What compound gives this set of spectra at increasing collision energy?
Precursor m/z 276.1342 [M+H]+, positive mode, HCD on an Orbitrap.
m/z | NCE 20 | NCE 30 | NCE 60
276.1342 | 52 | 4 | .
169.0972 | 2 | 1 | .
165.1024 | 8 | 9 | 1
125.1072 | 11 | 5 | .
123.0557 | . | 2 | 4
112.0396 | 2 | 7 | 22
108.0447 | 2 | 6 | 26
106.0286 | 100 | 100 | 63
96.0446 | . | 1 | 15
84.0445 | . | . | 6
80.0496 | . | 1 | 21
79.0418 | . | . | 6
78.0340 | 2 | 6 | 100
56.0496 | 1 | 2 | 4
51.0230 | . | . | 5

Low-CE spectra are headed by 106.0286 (C6H4NO+); high-CE spectra are headed by 78.0340 (C5H4N+).
Fragments: 125.1072 C7H13N2+, 112.0396 C5H6NO2+, 108.0447 C6H6NO+, 106.0286 C6H4NO+, 96.0446 C5H6NO+, 80.0496 C5H6N+, 78.0340 C5H4N+
Formula: C14H17N3O3
Smiles: CCCN(C(=O)c1cccnc1)C1CC(=O)N(C)C1=O
